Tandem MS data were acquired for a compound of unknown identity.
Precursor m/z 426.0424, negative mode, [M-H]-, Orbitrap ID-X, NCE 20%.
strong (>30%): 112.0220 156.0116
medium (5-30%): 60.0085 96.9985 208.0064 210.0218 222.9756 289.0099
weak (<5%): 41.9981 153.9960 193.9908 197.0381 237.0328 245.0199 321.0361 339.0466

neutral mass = 427.0508
precursor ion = C16H16N3O7S2-
fragments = 156.0116 C6H6NO2S-; 112.0220 C5H6NS-; 60.0085 CH2NO2-
diagnostic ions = 41.9981 = cyanate
formula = C16H17N3O7S2
rdbe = 10
class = Beta lactams
groups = carboxylic acid; amide; lactam; methoxy; carbamate; thioether; thiophene
smiles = COC1(NC(=O)Cc2cccs2)C(=O)N2C(C(=O)O)=C(COC(N)=O)CSC21
name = cefoxitin
